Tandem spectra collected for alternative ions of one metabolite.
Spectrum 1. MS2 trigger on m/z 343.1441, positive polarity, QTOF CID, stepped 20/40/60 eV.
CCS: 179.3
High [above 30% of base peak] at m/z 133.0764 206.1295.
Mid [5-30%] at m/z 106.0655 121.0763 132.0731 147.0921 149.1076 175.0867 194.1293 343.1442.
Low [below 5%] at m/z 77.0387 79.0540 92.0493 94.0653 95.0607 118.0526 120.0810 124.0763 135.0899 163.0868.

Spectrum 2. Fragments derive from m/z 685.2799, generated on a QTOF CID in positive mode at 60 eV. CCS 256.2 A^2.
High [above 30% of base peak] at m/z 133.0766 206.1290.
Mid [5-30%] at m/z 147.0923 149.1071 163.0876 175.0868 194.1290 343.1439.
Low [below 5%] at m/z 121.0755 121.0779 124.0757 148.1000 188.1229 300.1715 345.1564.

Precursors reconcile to 342.1368 from 343.1441 as [M+H]+, 342.1363 from 685.2799 as [2M+H]+.
Chemical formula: C14H22N4O4S
Q: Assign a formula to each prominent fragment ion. from the [2M+H]+ precursor, 206.1290 C11H16N3O+; 194.1290 C10H16N3O+; 175.0868 C10H11N2O+; 149.1071 C9H13N2+; 133.0766 C8H9N2+
SMILES: CN1C(=O)CCC(CNS(=O)(=O)C2COC2)C1c1cnn(C)c1
What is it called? N-{[(2S,3R)-1-methyl-2-(1-methyl-1H-pyrazol-4-yl)-6-oxopiperidin-3-yl]methyl}oxetane-3-sulfonamide
